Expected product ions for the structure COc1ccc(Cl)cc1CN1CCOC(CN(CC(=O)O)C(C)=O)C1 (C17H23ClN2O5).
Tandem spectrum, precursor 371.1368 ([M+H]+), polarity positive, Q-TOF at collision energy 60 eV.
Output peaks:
125.016:999 89.039:192 155.026:91 91.054:86 99.000:81
CCS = 182.8
